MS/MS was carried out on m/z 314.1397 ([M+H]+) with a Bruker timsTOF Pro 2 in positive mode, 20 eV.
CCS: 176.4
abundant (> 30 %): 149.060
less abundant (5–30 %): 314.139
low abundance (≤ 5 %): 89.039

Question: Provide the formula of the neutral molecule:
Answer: C18H19NO4
Question: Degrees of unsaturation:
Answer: 10
Question: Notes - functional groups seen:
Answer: amide; methoxy; benzene ring
Question: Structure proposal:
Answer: COCc1ccc(C(=O)NCCc2ccc3c(c2)OCO3)cc1
